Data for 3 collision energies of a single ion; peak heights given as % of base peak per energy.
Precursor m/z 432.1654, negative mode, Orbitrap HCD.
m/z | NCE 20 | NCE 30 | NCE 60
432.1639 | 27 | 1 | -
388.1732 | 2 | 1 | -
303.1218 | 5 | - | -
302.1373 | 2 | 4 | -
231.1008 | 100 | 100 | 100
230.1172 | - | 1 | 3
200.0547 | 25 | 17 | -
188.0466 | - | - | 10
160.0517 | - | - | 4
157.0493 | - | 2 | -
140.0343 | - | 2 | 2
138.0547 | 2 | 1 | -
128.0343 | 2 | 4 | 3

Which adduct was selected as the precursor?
[M-H]-
Peak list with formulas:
231.1008 C14H15O3-, 200.0547 C8H10NO5-, 188.0466 C11H8O3-
Write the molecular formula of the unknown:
C22H27NO8
Compound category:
Organic acids and derivatives > Carboxylic acids and derivatives
Give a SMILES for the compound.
CCCCc1cc(=O)oc2c(C)c(OC(C)C(=O)NC(CCC(=O)O)C(=O)O)ccc12
Proper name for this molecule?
EiM07-16994
